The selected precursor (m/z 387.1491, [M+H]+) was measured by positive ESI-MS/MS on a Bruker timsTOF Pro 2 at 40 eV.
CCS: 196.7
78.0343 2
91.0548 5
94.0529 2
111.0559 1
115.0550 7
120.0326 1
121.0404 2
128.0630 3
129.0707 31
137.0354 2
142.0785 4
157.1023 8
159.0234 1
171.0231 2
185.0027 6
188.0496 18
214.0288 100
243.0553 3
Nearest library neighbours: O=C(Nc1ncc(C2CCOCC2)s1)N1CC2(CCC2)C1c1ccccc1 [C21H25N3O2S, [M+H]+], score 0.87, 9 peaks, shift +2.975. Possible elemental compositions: C20H28Cl2O3 (+0.7 ppm), C10H24FN8O3PS (+1.2 ppm), C19H22N4O3S (+1.5 ppm); 121 CHNOPSFCl formulas within 10 ppm. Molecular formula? C19H22N4O3S. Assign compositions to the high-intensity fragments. 157.1023 C12H13+, 129.0707 C10H9+, 115.0550 C9H7+. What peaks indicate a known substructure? 91.0548 = benzyl/tropylium. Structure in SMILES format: CNS(=O)(=O)c1ccc(NC(=O)N2CC3(CCC3)C2c2ccccc2)nc1. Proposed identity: N-[5-(methylsulfamoyl)pyridin-2-yl]-1-phenyl-2-azaspiro[3.3]heptane-2-carboxamide.
